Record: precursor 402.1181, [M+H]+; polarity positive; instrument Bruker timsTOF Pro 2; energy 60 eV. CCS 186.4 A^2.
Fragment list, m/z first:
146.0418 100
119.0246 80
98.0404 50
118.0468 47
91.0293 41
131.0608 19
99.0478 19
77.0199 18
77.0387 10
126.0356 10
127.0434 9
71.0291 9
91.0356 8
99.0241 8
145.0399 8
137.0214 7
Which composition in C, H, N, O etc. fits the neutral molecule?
C19H14F3N5O2
What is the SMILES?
N#Cc1ccc(C(=O)N2CCC(c3nc(-c4ccccc4)no3)(C(F)(F)F)C2)[nH]1
